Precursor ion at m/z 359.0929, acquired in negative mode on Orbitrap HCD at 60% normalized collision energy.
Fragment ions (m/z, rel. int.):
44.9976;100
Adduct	[M+HCOO]-
Neutral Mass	314.0950
Precursor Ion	C15H15N6O3S-
Formula	C14H14N6OS
Rdbe	11
Groups	amide, thiazole
Smiles	Cc1nc(-n2cccc2)sc1C(=O)N1CC(n2ccnn2)C1
